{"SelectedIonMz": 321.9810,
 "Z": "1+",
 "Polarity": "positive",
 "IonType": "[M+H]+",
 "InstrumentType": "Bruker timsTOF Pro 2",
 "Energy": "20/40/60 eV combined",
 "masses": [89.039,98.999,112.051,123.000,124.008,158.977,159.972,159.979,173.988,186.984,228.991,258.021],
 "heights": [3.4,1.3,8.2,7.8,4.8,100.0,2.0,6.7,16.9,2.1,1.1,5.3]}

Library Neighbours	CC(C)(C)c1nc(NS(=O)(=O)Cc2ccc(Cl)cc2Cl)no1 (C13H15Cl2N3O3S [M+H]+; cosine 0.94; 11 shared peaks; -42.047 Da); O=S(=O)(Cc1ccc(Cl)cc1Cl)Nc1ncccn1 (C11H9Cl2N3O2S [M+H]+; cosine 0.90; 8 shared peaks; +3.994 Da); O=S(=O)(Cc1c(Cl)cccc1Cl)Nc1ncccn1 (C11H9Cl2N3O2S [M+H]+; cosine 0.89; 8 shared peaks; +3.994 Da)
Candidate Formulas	C10H9Cl2N3O3S (-1.4 ppm), C8H7F4NO4S2 (-4.8 ppm), C7H9ClFNO8S (+4.9 ppm), C9H5F6NOS2 (+6.4 ppm); 71 CHNOPSFCl formulas within 10 ppm
Formula	C10H9Cl2N3O3S
Smiles	o1nc(NS(=O)(=O)Cc2ccc(Cl)cc2Cl)nc1C
